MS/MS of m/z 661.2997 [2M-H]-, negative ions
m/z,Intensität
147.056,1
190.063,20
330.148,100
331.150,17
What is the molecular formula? C17H21N3O4
Which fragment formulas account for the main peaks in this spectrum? 330.148 C17H20N3O4-, 190.063 C9H8N3O2-
Elucidated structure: Cn1c(=O)[nH]c2ccc(C(=O)NCC3(C(=O)O)CCCCC3)cc21
Instrument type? Bruker timsTOF Pro 2
CE: stepped 20/40/60 eV
CCS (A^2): 242.2
